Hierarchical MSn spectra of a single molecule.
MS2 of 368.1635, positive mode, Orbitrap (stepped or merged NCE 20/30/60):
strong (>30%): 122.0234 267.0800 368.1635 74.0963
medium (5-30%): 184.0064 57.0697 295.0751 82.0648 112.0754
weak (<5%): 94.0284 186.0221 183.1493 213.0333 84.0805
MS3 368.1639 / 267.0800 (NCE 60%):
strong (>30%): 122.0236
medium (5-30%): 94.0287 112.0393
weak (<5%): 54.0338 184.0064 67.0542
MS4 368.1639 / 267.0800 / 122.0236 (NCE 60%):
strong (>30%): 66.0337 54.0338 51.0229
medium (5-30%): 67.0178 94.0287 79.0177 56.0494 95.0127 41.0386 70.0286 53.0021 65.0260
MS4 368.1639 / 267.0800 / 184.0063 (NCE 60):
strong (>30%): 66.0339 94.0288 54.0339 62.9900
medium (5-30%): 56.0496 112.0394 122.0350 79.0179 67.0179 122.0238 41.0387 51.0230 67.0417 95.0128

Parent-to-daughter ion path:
C17H26N3O4S+, minus C5H11NO gives C12H15N2O3S+, minus C5H9N gives C7H6NO3S+
Q: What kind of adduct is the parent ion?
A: [M+H]+
Q: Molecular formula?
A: C17H25N3O4S
Q: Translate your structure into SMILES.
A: CC(C)CNC(=O)C1CCN(C(=O)c2ccc(S(C)(=O)=O)nc2)CC1
